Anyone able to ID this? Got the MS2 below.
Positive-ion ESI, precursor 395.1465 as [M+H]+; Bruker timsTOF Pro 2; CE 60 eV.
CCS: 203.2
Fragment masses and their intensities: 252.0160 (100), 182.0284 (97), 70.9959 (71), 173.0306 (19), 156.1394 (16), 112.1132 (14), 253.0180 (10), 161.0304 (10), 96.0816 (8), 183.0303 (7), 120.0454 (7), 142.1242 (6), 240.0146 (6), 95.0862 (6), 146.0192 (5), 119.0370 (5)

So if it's [M+H]+, the molecule itself is 395.1465 - 1.0073 = 394.1392 Da.
Mass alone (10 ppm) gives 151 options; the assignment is C19H26N2O3S2, error +1.9 ppm, RDBE 8.
Sub-formulas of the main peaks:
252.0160 C11H10NO2S2+, loss of C8H17NO
161.0304 C9H7NS+, loss of C10H20NO3S
156.1394 C9H18NO+, loss of C10H9NO2S2
142.1242 C8H16NO+, loss of C11H11NO2S2
112.1132 C7H14N+, loss of C12H13NO3S2
96.0816 C6H10N+, loss of C13H17NO3S2
95.0862 C7H11+, loss of C12H16N2O3S2
Assign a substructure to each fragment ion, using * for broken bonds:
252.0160 *Cc1csc(-c2ccc(S(C)(=O)=O)cc2)n1
161.0304 *c1ccc(-c2nc(*)cs2)cc1
156.1394 *CN1CCC(CO)(CCC)C1
142.1242 *N1CCC(CO)(CCC)C1
The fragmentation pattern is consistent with CCCC1(CO)CCN(Cc2csc(-c3ccc(S(C)(=O)=O)cc3)n2)C1, formula C19H26N2O3S2.
